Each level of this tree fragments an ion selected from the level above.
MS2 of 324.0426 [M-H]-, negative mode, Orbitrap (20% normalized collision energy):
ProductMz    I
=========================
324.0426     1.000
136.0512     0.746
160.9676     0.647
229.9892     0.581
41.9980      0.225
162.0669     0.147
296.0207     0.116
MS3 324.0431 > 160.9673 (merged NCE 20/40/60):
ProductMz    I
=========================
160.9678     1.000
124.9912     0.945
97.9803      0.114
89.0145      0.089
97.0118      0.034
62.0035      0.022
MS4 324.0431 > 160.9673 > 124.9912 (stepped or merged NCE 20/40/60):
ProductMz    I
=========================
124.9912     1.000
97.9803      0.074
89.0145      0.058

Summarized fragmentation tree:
C13H12Cl2N5O- -(C8H9N3O)-> C5H3Cl2N2- -(ClH)-> C5H2ClN2-
formula: C13H13Cl2N5O
smiles: O=C(c1ccn[nH]1)N1CCN(c2ncc(Cl)cc2Cl)CC1
